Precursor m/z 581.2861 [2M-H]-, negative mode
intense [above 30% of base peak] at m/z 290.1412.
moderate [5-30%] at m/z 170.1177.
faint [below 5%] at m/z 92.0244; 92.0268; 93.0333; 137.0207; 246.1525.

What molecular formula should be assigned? C16H21NO4
What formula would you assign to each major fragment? 290.1412 C16H20NO4-; 170.1177 C9H16NO2-
Unsaturation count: 7
Any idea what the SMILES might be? CC1CCCCC1NC(=O)COC(=O)c1ccc(O)cc1
MS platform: Bruker timsTOF Pro 2
Collision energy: 20/40/60 eV combined
CCS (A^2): 252.3
